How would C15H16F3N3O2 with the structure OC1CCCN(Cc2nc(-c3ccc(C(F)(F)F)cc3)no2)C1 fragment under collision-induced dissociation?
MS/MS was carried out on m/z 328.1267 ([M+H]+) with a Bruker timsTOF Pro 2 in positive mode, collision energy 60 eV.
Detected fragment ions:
**major (> 30 %)** 114.0917 [C6H12NO+]
**moderate (5–30 %)** 84.0809 [C5H10N+]	86.0601 [C4H8NO+]	96.0809 [C6H10N+]
**minor (≤ 5 %)** 71.0490 [C4H7O+]
Ion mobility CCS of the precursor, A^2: 179.8
